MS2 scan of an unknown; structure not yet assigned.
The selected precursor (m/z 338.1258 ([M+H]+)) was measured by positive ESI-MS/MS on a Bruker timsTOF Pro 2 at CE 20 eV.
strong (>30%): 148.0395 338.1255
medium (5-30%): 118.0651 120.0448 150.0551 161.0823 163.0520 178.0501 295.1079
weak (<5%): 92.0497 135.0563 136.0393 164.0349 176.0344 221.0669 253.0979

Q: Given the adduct [M+H]+, what is the neutral mass? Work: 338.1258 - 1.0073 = 337.1185 Da.
Filtering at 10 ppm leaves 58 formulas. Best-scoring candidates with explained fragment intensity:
C14H16FN5O4 -0.3 ppm, 100%
C17H15N5O3 +3.1 ppm, 100%
C12H16ClN9O +5.6 ppm, 100%
C11H16N9O2P +6.1 ppm, 100%
C14H19N5O3S -6.9 ppm, 100%
Parsimony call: C17H15N5O3 (+3.1 ppm, RDBE 13) beats C14H16FN5O4, which covers the fragments equally but needs more heteroatom kinds.
Product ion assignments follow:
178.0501 C9H8NO3+, loss of C8H8N4
176.0344 C9H6NO3+, loss of C8H10N4
161.0823 C8H9N4+, loss of C9H7NO3
150.0551 C8H8NO2+, loss of C9H8N4O
148.0395 C8H6NO2+, loss of C9H10N4O
136.0393 C7H6NO2+, loss of C10H10N4O
120.0448 C7H6NO+, loss of C10H10N4O2
118.0651 C8H8N+, loss of C9H8N4O3
92.0497 C6H6N+, loss of C11H10N4O3
Pieces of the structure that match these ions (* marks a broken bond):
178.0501 *CC(=O)Nc1ccc2c(c1)OCO2
176.0344 *CC(=O)Nc1ccc2c(c1)OCO2
161.0823 *n1nnc(-c2ccccc2C)n1
136.0393 *Nc1ccc2c(c1)OCO2
The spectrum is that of N-(1,3-dioxaindan-5-yl)-2-[5-(2-methylphenyl)-2H-1,2,3,4-tetrazol-2-yl]acetamide, C17H15N5O3, SMILES Cc1ccccc1-c1nnn(CC(=O)Nc2ccc3c(c2)OCO3)n1.
Isomers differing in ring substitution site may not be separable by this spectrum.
